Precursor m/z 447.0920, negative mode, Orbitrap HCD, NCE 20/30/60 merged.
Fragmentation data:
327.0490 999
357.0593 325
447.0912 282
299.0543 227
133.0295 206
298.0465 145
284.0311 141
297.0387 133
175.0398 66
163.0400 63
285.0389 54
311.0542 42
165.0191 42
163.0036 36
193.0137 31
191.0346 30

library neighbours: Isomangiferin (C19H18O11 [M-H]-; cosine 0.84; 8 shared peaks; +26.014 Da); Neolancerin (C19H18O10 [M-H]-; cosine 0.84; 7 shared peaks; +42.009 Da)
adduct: [M-H]-
candidate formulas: C17H28Cl2F2N2OS2 (+1.0 ppm), C15H13FN10O6 (-2.4 ppm), C21H20O11 (-2.9 ppm), C14H25F5O6S2 (-4.5 ppm); 173 CHNOPSFCl formulas within 5 ppm
formula: C21H20O11
np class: Shikimates and Phenylpropanoids / Flavonoids
groups: phenol, alcohol, benzene ring
smiles: O=c1cc(-c2ccc(O)c(O)c2)oc2c(C3OC(CO)C(O)C(O)C3O)c(O)cc(O)c12
name: Orientin
reported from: Passiflora incarnata, Vitex polygama, Trollius chinensis and others
